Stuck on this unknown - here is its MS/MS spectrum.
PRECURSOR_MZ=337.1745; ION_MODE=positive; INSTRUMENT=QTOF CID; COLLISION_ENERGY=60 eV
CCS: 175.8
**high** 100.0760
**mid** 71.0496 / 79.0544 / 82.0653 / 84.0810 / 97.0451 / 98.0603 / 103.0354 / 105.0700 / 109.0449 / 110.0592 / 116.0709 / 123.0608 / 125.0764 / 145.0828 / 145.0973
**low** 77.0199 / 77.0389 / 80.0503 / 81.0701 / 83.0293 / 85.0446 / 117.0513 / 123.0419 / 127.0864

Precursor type [M+H]+; M(neutral) = 337.1745 - 1.0073 = 336.1672 Da.
The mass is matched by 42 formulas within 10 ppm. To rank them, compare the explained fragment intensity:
C15H23F3N2O3 +3.4 ppm, 93%
C15H26F2N2O2S -3.2 ppm, 92%
C18H22F2N2O2 +6.8 ppm, 92%
C10H21FN8O4 +0.7 ppm, 86%
Result: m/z 123.0419 explained (C5H6F3+, C15H23F3N2O3); not explained (C18H22F2N2O2).
Formula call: C15H23F3N2O3 | +3.4 ppm | RDBE 4
Fragment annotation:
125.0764 C8H10F+, loss of C7H14F2N2O3
110.0592 C6H8NO+, loss of C9H16F3NO2
100.0760 C5H10NO+, loss of C10H14F3NO2
97.0451 C6H6F+, loss of C9H18F2N2O3
82.0653 C5H8N+, loss of C10H16F3NO3
Which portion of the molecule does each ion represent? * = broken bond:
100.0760 *N1CCCC(*)(O)C1
All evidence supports C15H23F3N2O3 with the connectivity NC(=O)C1(O)CCCN(C(=O)CC2CCC(C(F)(F)F)CC2)C1.
